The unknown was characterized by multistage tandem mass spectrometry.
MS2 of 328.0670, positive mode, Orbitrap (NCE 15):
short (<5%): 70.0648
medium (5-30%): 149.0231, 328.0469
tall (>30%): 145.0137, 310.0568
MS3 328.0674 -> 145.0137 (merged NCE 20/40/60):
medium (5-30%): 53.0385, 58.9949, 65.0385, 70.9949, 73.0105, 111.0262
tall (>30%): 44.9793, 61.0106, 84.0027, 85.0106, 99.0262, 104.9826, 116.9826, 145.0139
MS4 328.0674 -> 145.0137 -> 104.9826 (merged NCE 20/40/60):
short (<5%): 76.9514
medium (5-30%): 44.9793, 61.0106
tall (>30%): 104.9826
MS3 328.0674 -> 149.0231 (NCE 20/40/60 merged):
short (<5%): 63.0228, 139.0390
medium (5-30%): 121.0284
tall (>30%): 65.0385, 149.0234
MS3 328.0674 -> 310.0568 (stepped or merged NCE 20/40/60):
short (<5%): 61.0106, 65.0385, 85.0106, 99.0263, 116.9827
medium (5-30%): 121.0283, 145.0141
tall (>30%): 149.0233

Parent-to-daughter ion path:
C14H18NO4S2+ -(C8H9NO4)-> C6H9S2+ -(C3H4)-> C3H5S2+
C14H18NO4S2+ -(C6H13NOS2)-> C8H5O3+
C14H18NO4S2+ -(H2O)-> C14H16NO3S2+
ADDUCT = [M+H]+
FORMULA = C14H17NO4S2
SMILES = C1SCCSCC1(O)CNC(=O)c1ccc2c(c1)OCO2
